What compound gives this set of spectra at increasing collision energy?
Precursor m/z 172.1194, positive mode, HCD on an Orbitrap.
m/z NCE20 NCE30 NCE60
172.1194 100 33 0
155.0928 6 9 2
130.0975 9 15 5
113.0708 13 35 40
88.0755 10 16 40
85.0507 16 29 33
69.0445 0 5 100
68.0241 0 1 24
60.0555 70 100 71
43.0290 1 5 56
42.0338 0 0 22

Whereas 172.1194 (C6H14N5O+) is the most intense fragment under gentle conditions, 69.0445 (C3H5N2+) prevails under harsh ones.
Q: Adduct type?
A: [M+H]+
Q: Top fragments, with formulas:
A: 113.0708 C5H9N2O+, 88.0755 C4H10NO+, 85.0507 C2H5N4+, 69.0445 C3H5N2+, 68.0241 C2H2N3+, 60.0555 CH6N3+, 43.0290 CH3N2+, 42.0338 C2H4N+
Q: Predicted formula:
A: C6H13N5O
Q: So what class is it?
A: Guanidines
Q: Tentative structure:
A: N=C(N=C(N)N)N1CCOCC1
